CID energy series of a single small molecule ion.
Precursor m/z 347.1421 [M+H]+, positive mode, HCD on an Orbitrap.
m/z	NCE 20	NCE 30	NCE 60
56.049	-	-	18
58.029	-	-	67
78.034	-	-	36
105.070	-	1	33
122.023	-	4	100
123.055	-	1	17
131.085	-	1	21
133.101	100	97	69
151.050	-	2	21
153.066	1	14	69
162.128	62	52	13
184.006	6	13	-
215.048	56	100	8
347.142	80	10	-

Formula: C18H22N2O3S
Smiles: Cc1ccc(C)c(C(C)N(C)C(=O)c2ccc(S(C)(=O)=O)nc2)c1
